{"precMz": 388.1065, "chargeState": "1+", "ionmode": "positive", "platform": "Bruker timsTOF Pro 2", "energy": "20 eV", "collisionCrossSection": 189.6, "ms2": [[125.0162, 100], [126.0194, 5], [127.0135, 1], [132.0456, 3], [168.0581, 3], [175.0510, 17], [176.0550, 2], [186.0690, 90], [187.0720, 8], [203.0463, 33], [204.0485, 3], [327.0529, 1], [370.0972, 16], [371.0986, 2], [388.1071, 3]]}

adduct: [M+H]+
formula: C19H18ClN3O4
smiles: O=C(Cn1c(=O)[nH]c(=O)c2ccccc21)N(CCO)Cc1ccc(Cl)cc1
